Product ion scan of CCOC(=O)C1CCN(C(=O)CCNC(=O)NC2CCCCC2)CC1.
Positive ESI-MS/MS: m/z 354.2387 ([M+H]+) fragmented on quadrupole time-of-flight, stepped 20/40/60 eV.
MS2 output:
s [30-100%]:
158.1182 [C8H16NO2+]	212.1290 [C11H18NO3+]	229.1556 [C11H21N2O3+]
m [5-30%]:
84.0812 [C5H10N+]	112.0762 [C6H10NO+]	200.1289 [C10H18NO3+]	255.1347 [C12H19N2O4+]
w [0-5%]:
100.1125 [C6H14N+]	128.0712 [C6H10NO2+]	156.1024 [C8H14NO2+]	181.0980 [C9H13N2O2+]	184.0973 [C9H14NO3+]	197.1293 [C10H17N2O2+]	354.2390 [C18H32N3O4+]
